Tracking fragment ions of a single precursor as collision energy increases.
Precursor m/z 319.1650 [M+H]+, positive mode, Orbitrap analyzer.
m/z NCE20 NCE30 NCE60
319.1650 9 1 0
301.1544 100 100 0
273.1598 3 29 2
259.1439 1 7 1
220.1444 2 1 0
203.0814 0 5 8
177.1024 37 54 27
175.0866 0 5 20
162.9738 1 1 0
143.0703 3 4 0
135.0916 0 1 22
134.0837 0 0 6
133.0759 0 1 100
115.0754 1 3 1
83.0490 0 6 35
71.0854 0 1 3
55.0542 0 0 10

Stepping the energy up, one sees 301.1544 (C17H21N2O3+) lose its lead to 133.0759 (C8H9N2+).
Fragments: 301.1544 C17H21N2O3+; 273.1598 C16H21N2O2+; 177.1024 C10H13N2O+; 175.0866 C10H11N2O+; 135.0916 C8H11N2+; 133.0759 C8H9N2+; 83.0490 C5H7O+
Formula: C17H22N2O4
Smiles: CC(=O)N1CCc2cc(NC(=O)CC(C)(C)CC(=O)O)ccc21
